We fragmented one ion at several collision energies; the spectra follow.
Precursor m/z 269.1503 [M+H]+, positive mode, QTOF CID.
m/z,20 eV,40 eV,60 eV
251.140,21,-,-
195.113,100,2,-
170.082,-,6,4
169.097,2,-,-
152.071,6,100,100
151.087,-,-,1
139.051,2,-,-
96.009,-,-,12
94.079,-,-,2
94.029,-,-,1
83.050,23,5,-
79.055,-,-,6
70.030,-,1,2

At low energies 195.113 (C10H15N2O2+) dominates the spectrum; 152.071 (C8H10NO2+) does so at high energies.
- Composition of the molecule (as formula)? C13H20N2O4
- Proposed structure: CC(NC(=O)c1cc(C(C)(C)C)on1)C(C)C(=O)O
